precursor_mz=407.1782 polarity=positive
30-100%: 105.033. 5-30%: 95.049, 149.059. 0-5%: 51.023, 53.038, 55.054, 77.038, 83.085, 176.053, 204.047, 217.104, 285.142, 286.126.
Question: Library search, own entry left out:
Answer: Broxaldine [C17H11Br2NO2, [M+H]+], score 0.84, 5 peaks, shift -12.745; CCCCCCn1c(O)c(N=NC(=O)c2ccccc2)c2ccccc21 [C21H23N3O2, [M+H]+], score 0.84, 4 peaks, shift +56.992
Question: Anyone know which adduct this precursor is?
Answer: [M+H]+
Question: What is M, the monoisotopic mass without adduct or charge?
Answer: 406.1715
Question: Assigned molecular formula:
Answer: C24H26N2O2S
Question: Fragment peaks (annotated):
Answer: 286.126 C17H20NOS+; 105.033 C7H5O+; 55.054 C4H7+
Question: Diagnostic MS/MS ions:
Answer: 105.033 = benzoyl, 77.038 = phenyl
Question: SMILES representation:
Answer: O=C(N=c1scc(-c2ccc(C3CCCCC3)cc2)n1CCO)c1ccccc1
Question: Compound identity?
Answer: N-(4-(4-cyclohexylphenyl)-3-(2-hydroxyethyl)-1,3-thiazol-2(3H)-ylidene)benzamide
Question: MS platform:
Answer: Orbitrap ID-X
Question: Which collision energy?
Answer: NCE 60
